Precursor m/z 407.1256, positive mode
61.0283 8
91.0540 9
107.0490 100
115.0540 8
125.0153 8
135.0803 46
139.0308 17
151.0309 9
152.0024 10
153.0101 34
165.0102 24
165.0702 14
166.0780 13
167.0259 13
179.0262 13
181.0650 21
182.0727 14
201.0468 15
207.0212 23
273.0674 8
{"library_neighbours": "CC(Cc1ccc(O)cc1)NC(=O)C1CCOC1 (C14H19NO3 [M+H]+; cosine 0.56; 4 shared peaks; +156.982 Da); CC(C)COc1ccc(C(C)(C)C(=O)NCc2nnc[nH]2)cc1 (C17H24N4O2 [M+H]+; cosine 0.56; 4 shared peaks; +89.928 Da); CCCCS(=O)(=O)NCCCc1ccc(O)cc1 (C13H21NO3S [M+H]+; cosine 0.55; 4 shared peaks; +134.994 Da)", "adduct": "[M+H-H2O]+", "formula": "C21H25ClO7", "smiles": "CCOc1ccc(Cc2cc(C3(O)OC(CO)C(O)C(O)C3O)ccc2Cl)cc1", "name": "Dapagliflozin impurity", "instrument": "Orbitrap ID-X", "collision_energy": "NCE 60%"}
